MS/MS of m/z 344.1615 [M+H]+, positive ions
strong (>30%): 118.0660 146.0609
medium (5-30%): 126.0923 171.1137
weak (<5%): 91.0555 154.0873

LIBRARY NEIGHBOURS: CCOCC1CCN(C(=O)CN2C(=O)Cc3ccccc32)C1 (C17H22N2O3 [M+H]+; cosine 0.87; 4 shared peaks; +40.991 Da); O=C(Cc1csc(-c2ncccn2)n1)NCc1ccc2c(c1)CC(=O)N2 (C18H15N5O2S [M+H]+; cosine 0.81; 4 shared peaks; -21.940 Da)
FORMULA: C18H21N3O4
SMILES: C1C2COCCC2(C(N)=O)CN1C(=O)CN1C(=O)Cc2ccccc21
INSTRUMENT: Bruker timsTOF Pro 2
COLLISION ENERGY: 40 eV
CCS: 180.7
